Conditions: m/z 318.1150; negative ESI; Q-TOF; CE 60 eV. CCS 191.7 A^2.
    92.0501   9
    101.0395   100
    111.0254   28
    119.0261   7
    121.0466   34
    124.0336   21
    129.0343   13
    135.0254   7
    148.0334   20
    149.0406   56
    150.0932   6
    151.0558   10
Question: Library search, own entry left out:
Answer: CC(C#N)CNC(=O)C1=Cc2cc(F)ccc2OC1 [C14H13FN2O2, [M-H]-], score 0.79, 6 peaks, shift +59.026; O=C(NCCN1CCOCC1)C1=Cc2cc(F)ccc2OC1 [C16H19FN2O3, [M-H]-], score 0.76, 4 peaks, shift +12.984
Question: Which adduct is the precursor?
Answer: [M-H]-
Question: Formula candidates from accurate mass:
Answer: C17H18FNO4 (+0.9 ppm), C13H23ClN3O2P (+2.0 ppm), C15H15F2N5O (-6.9 ppm), C10H23FNO7P (+8.3 ppm), C12H24F3NOS2 (-9.0 ppm); 46 CHNOPSFCl formulas within 10 ppm
Question: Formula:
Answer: C17H18FNO4
Question: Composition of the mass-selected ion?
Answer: C17H17FNO4-
Question: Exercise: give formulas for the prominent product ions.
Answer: 149.0406 C9H6FO-, 121.0466 C8H6F-, 101.0395 C8H5-
Question: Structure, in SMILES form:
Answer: CC1CN(C(=O)C2=Cc3cc(F)ccc3OC2)CCC1C(=O)O
